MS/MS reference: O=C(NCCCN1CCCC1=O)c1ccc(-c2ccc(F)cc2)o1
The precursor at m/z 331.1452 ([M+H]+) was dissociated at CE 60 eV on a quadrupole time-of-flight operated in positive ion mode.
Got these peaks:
peak 69.0336 3 C4H5O+ | peak 70.0654 9 C4H8N+ | peak 98.0605 29 C5H8NO+ | peak 126.0917 7 C7H12NO+ | peak 133.0457 100 C9H6F+ | peak 189.0354 8 C11H6FO2+
Ion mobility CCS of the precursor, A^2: 182.3
